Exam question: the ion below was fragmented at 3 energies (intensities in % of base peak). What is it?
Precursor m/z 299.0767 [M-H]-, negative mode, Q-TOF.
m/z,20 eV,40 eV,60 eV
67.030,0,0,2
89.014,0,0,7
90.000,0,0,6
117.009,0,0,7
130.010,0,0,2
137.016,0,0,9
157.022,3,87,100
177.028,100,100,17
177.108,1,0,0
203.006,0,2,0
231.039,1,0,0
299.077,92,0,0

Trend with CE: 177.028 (C6H4F3N2O-) dominant early, 157.022 (C6H3F2N2O-) dominant late.
- Formula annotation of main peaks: 177.028 C6H4F3N2O-, 157.022 C6H3F2N2O-
- Proposed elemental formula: C12H11F3N4O2
- Suggested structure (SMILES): n1ccn(C(C)C(=O)Nc2cc(C(F)(F)F)c[nH]c2=O)c1
